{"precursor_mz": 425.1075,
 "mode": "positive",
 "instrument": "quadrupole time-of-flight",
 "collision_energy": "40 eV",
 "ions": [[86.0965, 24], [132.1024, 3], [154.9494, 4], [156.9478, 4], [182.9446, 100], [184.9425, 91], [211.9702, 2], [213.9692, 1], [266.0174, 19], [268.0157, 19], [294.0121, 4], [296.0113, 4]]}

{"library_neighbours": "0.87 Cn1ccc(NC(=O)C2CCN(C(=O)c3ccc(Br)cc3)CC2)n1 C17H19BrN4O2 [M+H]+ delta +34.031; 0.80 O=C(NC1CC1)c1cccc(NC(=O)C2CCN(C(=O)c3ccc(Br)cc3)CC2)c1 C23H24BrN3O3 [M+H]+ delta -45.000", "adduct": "[M+H]+", "neutral_mass": "424.0998", "formula": "C19H25BrN2O4", "fragments": "294.0121 C13H13BrNO2+, 266.0174 C12H13BrNO+, 182.9446 C7H4BrO+, 154.9494 C6H4Br+, 86.0965 C5H12N+", "smiles": "CCCC(C)(NC(=O)C1CCN(C(=O)c2ccc(Br)cc2)CC1)C(=O)O"}
